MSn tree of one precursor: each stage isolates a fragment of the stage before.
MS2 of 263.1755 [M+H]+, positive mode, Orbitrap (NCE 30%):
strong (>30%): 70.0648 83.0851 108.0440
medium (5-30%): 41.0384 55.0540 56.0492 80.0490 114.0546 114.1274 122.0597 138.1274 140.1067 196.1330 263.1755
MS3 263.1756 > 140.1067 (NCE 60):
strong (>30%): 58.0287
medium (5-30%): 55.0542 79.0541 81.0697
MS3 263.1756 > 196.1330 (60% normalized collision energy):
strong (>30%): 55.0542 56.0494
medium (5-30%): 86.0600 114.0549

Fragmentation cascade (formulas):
C15H23N2O2+ -(C7H9NO)-> C8H14NO+
Which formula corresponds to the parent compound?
C15H22N2O2
Elucidated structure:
c1(C2CC2)cc(CC(=O)N(C)CC2CCCC2)on1
